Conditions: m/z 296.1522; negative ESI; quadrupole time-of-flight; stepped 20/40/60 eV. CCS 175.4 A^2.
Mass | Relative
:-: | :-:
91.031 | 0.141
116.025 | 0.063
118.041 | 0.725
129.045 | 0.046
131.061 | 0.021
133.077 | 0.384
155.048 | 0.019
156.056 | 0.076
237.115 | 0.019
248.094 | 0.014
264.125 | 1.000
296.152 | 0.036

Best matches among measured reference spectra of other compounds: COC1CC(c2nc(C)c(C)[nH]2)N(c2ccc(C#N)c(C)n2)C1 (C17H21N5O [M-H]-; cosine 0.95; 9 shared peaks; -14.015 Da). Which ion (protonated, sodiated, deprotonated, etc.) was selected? [M-H]-. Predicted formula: C16H19N5O. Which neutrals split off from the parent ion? CH4O (methanol) to 264.125. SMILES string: COC1CC(c2nc(C)c(C)[nH]2)N(c2ccc(C#N)cn2)C1.
